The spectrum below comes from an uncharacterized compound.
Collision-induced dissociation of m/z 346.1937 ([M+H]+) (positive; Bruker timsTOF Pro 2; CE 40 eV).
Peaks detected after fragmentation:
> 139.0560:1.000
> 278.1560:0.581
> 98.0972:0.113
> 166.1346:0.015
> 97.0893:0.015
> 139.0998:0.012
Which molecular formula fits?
C19H24FN3O2
Resolved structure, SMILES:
COc1ccc(CCC(=O)N2CCCCC2Cn2cccn2)cc1F
State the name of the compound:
3-(3-fluoro-4-methoxyphenyl)-1-{2-[(1H-pyrazol-1-yl)methyl]piperidin-1-yl}propan-1-one
